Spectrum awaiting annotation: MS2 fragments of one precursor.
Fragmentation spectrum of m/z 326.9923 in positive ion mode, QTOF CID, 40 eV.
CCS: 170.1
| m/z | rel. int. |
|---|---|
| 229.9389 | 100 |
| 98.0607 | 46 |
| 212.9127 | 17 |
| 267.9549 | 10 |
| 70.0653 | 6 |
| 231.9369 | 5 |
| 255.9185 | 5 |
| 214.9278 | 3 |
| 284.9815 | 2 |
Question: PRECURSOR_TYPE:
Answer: [M+H]+
Question: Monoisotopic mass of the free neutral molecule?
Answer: 325.9837
Question: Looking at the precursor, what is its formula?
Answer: C11H12BrN4OS+
Question: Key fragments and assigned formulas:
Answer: 267.9549 C9H7BrN3S+; 229.9389 C6H5BrN3S+; 212.9127 C6H2BrN2S+; 98.0607 C5H8NO+; 70.0653 C4H8N+
Question: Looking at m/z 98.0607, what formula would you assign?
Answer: C5H8NO+
Question: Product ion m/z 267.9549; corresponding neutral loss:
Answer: C2H5NO
Question: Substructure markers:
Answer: 70.0653 = pyrrolinium (proline/pyrrolidine immonium)
Question: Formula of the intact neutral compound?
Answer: C11H11BrN4OS
Question: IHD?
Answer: 8
Question: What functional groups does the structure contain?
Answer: lactam, aniline nitrogen, thiophene, pyrimidine, aryl bromide
Question: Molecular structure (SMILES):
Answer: CN1CC(Nc2ncnc3cc(Br)sc23)CC1=O
